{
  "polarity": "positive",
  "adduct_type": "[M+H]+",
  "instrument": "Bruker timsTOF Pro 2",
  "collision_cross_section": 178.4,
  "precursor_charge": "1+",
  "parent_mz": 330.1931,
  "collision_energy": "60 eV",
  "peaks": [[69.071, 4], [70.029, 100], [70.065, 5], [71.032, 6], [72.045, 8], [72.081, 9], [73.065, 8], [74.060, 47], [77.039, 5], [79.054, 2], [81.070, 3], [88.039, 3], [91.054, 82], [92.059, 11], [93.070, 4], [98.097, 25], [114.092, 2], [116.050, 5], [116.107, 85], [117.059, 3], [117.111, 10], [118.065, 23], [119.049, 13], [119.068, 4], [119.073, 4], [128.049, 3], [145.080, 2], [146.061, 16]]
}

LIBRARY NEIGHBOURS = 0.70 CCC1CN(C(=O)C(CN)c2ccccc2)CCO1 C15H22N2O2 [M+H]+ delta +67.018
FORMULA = C17H23N5O2
GROUPS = urea; benzene ring; morpholine
SMILES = CCC1CN(C(=O)NCc2ccc(Cn3cncn3)cc2)CCO1
